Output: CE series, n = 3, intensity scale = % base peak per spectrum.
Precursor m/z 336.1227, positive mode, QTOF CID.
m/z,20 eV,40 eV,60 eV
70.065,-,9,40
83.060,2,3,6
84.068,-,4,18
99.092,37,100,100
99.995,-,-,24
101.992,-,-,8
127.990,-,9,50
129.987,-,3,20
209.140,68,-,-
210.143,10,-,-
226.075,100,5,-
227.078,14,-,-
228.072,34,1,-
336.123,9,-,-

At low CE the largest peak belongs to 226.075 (C10H13ClN3O+); by high CE, 99.092 (C5H11N2+) is largest.
1. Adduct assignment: [M+H]+
2. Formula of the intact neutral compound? C15H18ClN5O2
3. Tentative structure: O=C(c1cc(Cl)c[nH]1)N1CCN(Cc2noc(C3CC3)n2)CC1
4. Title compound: 1-(4-chloro-1H-pyrrole-2-carbonyl)-4-[(5-cyclopropyl-1,2,4-oxadiazol-3-yl)methyl]piperazine
